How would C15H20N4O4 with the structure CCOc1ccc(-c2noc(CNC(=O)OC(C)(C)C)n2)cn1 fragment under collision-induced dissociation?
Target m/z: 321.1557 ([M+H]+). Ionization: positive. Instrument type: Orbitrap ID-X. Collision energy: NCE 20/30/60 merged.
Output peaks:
121.039 67
164.045 3 (C7H6N3O2+)
193.072 48 (C8H9N4O2+)
219.051 4 (C9H7N4O3+)
221.103 3 (C10H13N4O2+)
237.062 56 (C9H9N4O4+)
265.093 100 (C11H13N4O4+)
321.156 28 (C15H21N4O4+)
